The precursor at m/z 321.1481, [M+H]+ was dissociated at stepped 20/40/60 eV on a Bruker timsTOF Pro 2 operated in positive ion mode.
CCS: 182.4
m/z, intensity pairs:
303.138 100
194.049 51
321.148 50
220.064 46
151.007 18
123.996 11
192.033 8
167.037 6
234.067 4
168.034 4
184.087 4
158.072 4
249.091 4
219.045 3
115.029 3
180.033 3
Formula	C16H21ClN4O
Smiles	Cc1nc(N2CCN(CC(O)C3CC3)CC2)c(Cl)cc1C#N
